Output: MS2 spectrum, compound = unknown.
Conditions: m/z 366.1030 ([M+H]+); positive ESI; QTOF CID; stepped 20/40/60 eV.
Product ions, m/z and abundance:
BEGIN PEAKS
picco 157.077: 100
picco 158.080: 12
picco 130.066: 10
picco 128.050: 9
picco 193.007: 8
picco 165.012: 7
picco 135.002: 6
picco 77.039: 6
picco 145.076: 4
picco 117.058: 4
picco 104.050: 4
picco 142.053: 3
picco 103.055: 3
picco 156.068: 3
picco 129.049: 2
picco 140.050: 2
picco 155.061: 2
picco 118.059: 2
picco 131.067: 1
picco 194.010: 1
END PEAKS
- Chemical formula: C18H15N5O2S
- Resolved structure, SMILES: O=C(Cn1cnc2sccc2c1=O)NCc1cnn(-c2ccccc2)c1
